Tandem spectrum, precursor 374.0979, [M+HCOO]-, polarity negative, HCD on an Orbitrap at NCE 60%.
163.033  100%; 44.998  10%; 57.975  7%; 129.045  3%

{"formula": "C17H16FN3OS", "smiles": "Fc1ccc(NC(=O)CCSc2nc(C)cc(C)c2C#N)cc1"}
